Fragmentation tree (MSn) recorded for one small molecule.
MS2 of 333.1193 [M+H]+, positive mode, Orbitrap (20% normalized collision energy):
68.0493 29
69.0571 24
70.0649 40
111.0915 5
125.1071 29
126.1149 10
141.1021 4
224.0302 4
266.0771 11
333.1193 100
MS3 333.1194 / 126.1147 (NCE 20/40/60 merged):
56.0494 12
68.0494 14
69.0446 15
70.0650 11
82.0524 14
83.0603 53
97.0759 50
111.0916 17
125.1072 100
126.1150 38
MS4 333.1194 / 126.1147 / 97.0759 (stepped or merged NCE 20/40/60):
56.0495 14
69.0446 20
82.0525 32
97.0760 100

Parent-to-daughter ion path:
C13H19F2N4O2S+, minus C6H5F2N2O2S gives C7H14N2+, minus C2H5 gives C5H9N2+
1. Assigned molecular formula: C13H18F2N4O2S
2. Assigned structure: O=S(=O)(c1ccn(C2CC2(F)F)n1)N(C1CC1)C1CCNC1
